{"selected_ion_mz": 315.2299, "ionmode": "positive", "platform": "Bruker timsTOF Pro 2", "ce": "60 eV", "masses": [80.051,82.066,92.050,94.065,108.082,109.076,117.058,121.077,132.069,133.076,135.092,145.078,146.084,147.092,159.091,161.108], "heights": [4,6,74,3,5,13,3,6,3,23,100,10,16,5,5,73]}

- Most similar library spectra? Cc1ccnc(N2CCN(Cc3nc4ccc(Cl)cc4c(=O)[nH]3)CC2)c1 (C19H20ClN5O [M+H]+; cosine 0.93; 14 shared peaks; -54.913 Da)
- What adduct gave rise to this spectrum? [M+H]+
- Calc. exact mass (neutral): 314.2219
- State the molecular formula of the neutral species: C17H26N6
- What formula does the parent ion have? C17H27N6+
- Formula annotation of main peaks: 161.108 C10H13N2+, 135.092 C8H11N2+, 92.050 C6H6N+
- Tentative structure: CCCn1c(C)nnc1CN1CCN(c2cc(C)ccn2)CC1
